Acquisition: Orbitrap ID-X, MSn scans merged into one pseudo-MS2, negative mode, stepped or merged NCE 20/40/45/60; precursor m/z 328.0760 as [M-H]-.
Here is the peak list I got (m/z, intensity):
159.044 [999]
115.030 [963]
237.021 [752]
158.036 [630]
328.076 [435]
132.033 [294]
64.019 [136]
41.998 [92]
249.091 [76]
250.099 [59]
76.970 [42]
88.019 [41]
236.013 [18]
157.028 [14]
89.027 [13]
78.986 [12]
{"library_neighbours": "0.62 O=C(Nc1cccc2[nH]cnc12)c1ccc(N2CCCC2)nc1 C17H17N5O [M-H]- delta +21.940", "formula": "C16H15N3O3S", "fragments": "250.099 C15H12N3O-; 249.091 C15H11N3O-; 237.021 C9H7N3O3S-; 159.044 C8H5N3O-; 158.036 C8H4N3O-; 115.030 C7H3N2-; 76.970 CHO2S-; 41.998 CNO-", "diagnostic_ions": "41.998 = cyanate", "smiles": "c1c(NS(C)(=O)=O)ccc2ncn(Cc3ccccc3)c(=O)c12"}
